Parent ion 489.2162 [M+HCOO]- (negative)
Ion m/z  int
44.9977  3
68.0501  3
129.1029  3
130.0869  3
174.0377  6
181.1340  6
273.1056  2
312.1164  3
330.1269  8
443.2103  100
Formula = C23H32N4O3S
Precursor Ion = C24H33N4O5S-
Fragments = 443.2103 C23H31N4O3S-, 330.1269 C17H20N3O2S-, 181.1340 C10H17N2O-, 174.0377 C10H8NS-, 129.1029 C6H13N2O-
Smiles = Cc1ncsc1-c1ccc(C(C)NC(=O)C2CC(O)CN2C(=O)C(N)C(C)(C)C)cc1
Name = E3 ligase Ligand 1A
Instrument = Orbitrap ID-X
Collision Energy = merged NCE 15/20/60
